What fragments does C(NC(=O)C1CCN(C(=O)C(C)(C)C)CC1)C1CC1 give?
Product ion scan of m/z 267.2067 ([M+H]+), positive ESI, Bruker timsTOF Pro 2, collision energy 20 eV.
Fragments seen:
112.0759: 0.15
122.0970: 0.22
124.1001: 0.03
148.1119: 0.03
165.1393: 0.32
181.1340: 0.23
183.1497: 0.38
196.1334: 0.05
267.2072: 1.00
